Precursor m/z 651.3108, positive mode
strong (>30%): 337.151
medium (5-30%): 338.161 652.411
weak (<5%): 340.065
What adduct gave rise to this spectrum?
[2M+Na]+
Neutral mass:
314.1606
Chemical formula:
C16H21F3N2O
Instrument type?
Bruker timsTOF Pro 2
Energy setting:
20 eV
CCS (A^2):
231.8
